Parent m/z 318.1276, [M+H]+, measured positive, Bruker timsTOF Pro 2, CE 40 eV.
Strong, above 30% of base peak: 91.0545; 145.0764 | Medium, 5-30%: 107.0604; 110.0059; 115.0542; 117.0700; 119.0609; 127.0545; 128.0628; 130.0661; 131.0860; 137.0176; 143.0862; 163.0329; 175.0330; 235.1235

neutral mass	317.1198
precursor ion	C16H20N3O2S+
fragments	145.0764 C9H9N2+; 128.0628 C10H8+; 91.0545 C7H7+
diagnostic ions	91.0545 = benzyl/tropylium
formula	C16H19N3O2S
rdbe	9
groups	sulfonamide, benzene ring, pyridine, pyrrolidine
smiles	NS(=O)(=O)c1cccnc1N1CCC(Cc2ccccc2)C1
